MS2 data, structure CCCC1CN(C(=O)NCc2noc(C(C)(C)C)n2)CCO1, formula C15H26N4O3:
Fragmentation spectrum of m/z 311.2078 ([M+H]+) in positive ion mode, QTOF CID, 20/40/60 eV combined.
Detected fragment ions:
70.0294=10 (C3H4NO+) | 72.0449=3 (C3H6NO+) | 74.0605=2 (C3H8NO+) | 88.0397=5 (C3H6NO2+) | 130.1230=93 (C7H16NO+) | 156.1025=100 (C8H14NO2+)
182.0933=36 (C8H12N3O2+) | 311.2083=50 (C15H27N4O3+)
